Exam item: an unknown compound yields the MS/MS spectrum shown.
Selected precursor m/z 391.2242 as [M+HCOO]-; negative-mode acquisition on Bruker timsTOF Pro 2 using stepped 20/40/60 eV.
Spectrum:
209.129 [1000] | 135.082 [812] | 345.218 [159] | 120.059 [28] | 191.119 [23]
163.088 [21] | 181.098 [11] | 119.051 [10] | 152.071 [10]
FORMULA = C20H30N2O3
SMILES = CCNC(=O)C1(NC(=O)CCOc2ccc(C(C)C)cc2)CCCC1
